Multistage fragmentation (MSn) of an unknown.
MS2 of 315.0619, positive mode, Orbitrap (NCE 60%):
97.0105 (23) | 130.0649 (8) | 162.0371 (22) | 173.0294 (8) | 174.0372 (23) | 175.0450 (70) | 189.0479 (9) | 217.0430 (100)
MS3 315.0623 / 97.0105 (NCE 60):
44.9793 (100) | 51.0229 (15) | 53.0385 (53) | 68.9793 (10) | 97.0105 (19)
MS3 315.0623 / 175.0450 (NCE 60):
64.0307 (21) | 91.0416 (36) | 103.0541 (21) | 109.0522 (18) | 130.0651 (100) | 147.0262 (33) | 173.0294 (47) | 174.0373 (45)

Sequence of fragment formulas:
C16H15N2OS2+, minus C11H10N2OS gives C5H5S+
C16H15N2OS2+, minus C6H6NOS gives C10H9NS+
- Precursor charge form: [M+H]+
- Give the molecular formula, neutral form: C16H14N2OS2
- Give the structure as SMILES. n1ccc(CNC(=O)Cc2ccsc2)cc1-c1cccs1
